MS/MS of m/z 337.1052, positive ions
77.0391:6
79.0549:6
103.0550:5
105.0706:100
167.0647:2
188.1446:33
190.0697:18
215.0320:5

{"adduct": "[M+H]+", "formula": "C16H20N2O2S2", "fragments": "215.0320 C8H11N2OS2+, 190.0697 C11H12NS+, 105.0706 C8H9+, 103.0550 C8H7+, 79.0549 C6H7+, 77.0391 C6H5+", "groups": "sulfonamide, benzene ring, piperidine, thiazole", "smiles": "Cc1ccccc1CS(=O)(=O)N1CCCCC1c1nccs1", "instrument": "Bruker timsTOF Pro 2", "collision_energy": "20/40/60 eV combined", "ccs": "170.3"}
